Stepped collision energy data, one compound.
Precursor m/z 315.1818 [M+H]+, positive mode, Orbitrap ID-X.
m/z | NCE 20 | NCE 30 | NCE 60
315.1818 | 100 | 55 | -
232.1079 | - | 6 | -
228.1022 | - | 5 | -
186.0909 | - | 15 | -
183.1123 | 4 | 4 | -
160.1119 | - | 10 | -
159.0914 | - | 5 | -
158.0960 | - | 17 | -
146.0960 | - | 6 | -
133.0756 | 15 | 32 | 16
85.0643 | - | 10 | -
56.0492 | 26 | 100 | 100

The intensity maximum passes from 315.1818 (C17H23N4O2+) at low energy to 56.0492 (C3H6N+) at high energy.
Q: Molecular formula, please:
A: C17H22N4O2
Q: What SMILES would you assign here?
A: Cc1nc2ccccc2n1C1CN(C(=O)NCC2CCCO2)C1
